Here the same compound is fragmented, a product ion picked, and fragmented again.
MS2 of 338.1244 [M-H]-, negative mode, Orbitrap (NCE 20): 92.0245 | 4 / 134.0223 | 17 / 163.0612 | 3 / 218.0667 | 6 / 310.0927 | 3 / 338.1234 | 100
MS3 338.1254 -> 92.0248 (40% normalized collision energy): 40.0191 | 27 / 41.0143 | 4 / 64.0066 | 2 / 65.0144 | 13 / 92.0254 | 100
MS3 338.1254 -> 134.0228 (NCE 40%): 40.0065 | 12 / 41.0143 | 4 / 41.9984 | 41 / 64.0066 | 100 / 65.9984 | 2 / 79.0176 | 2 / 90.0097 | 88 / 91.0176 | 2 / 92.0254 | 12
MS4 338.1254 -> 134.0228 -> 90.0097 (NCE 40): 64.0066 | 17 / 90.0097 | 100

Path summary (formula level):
C17H16N5O3- -(C12H14NO2)-> C5H2N4O- -(CH2NO)-> C4N3-
Q: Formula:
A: C17H17N5O3
Q: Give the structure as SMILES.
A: CCOc1nccn2c(CNC(=O)c3ccc(C(C)=O)cc3)nnc12
